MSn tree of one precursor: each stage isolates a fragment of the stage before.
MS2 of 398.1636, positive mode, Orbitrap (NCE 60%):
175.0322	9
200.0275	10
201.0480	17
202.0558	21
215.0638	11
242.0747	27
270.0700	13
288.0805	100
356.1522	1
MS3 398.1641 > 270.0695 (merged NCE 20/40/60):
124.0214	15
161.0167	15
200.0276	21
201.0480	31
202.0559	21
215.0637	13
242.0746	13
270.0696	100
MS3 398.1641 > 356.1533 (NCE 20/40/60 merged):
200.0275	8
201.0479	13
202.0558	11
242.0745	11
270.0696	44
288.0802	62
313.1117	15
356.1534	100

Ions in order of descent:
C20H24N5O2S+ -(C6H12N2O)-> C14H12N3OS+
C20H24N5O2S+ -(C2H2O)-> C18H22N5OS+
Adduct: [M+H]+
Formula: C20H23N5O2S
Smiles: CC(=O)N1CCN(C(=O)c2cc(C(C)C)n(-c3nc4ccccc4s3)n2)CC1
